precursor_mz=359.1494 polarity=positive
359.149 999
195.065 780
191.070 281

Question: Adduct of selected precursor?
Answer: [M+H]+
Question: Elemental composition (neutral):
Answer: C20H22O6
Question: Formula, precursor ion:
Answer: C20H23O6+
Question: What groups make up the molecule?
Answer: ketone; methoxy; benzene ring
Question: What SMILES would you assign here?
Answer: C(=Cc1ccc(OC)c(OC)c1)C(=O)c1c(OC)cc(OC)cc1OC
Question: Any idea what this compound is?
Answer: 3,4,2',4',6'-PENTAMETHOXYCHALCONE
Question: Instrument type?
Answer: Orbitrap ID-X
Question: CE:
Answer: NCE 20%
